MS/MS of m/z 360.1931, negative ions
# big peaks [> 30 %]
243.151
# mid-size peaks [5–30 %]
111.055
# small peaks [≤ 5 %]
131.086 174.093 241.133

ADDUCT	[M+HCOO]-
CANDIDATE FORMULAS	C18H25N3O2 (+0.7 ppm), C8H23F2N9O2 (+2.0 ppm), C13H25F4N3O (+4.8 ppm); 19 CHNOPSFCl formulas within 10 ppm
FORMULA	C18H25N3O2
SMILES	CCNC(=O)N1CCC(NC(=O)c2ccc(C)c3c2CCC3)C1
INSTRUMENT	Bruker timsTOF Pro 2
COLLISION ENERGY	40 eV
CCS	192.8
